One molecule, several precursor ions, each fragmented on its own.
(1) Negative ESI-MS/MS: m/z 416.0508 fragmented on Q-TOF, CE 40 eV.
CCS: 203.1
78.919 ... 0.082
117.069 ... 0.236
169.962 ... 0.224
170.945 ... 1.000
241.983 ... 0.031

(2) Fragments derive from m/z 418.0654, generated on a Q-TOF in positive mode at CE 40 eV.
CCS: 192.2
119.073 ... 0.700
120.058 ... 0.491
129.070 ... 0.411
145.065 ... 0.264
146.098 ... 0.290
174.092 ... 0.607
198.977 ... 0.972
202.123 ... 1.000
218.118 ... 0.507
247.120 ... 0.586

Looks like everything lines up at 417.0581 from 416.0508 as [M-H]-; 417.0581 from 418.0654 as [M+H]+ neutral.
- Based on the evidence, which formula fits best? C20H20BrNO4
- List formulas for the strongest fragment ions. from the [M+H]+ precursor, 247.120 C14H17NO3+, 202.123 C13H16NO+, 198.977 C8H8BrO+, 174.092 C11H12NO+, 119.073 C8H9N+
- Which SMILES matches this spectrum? CC(Oc1ccc(Br)cc1)C(=O)N1CC(C(=O)O)C(c2ccccc2)C1
